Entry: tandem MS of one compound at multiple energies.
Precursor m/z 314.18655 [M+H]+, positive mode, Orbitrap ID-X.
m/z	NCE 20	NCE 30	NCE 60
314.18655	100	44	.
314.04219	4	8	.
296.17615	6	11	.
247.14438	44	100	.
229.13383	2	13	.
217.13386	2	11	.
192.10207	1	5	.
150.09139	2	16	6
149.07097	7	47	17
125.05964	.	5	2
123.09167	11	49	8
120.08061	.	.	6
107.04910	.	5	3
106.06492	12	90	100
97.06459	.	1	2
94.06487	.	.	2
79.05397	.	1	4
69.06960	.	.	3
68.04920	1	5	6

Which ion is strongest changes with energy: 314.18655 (C18H24N3O2+) at the low end, 106.06492 (C7H8N+) at the high end.
{"fragments": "296.17615 C18H22N3O+, 247.14438 C14H19N2O2+, 229.13383 C14H17N2O+, 217.13386 C13H17N2O+, 150.09139 C9H12NO+, 149.07097 C8H9N2O+, 123.09167 C7H11N2+, 106.06492 C7H8N+", "formula": "C18H23N3O2", "smiles": "O=C(CC1(n2cccc2)CCOCC1)NCCc1ccccn1", "name": "EiM08-39196"}
